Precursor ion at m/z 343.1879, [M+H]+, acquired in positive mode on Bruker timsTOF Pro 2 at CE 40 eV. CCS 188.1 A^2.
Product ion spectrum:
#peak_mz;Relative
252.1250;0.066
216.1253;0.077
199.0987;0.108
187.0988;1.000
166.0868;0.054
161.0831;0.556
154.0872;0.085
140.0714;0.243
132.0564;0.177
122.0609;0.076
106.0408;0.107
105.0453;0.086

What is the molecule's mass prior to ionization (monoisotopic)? 342.1804
Deduce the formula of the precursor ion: C17H23N6O2+
Dominant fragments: 199.0987 C11H11N4+, 187.0988 C10H11N4+, 161.0831 C8H9N4+, 154.0872 C8H12NO2+, 140.0714 C7H10NO2+, 132.0564 C7H6N3+, 106.0408 C5H4N3+, 105.0453 C6H5N2+
How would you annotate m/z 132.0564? C7H6N3+
To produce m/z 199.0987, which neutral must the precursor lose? C6H12N2O2
Best-fit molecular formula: C17H22N6O2
Anyone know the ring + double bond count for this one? 10
Which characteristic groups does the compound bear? amide; lactam; aniline nitrogen; nitrile; pyrimidine
Q: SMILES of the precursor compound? CCc1nc(C#N)cc(N2CC(N3CC(C(=O)N(C)C)CC3=O)C2)n1
